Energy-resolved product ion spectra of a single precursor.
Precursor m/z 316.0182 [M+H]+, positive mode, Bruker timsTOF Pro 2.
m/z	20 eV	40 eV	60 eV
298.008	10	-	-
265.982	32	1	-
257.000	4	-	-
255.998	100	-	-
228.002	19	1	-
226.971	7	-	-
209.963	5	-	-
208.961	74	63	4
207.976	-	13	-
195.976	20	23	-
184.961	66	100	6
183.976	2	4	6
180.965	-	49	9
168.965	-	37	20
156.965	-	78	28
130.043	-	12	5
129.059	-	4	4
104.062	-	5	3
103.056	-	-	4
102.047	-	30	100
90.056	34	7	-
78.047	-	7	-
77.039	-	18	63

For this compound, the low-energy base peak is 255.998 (C10H11BrNO2+) and the high-energy base peak is 102.047 (C8H6+).
formula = C12H14BrNO4
smiles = COCC(=O)NC(CC(=O)O)c1cccc(Br)c1
name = 3-(3-bromophenyl)-3-(2-methoxyacetamido)propanoic acid
